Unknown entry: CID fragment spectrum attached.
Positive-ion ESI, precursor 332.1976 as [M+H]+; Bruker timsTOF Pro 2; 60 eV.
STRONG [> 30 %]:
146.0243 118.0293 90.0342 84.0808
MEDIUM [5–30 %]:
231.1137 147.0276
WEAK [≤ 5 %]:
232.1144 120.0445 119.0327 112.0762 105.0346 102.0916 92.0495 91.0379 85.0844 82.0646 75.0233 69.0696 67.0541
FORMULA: C18H25N3O3
SMILES: O=C(Nc1cccc(C(=O)N2CCCCC2)c1)N1CCCC(O)C1
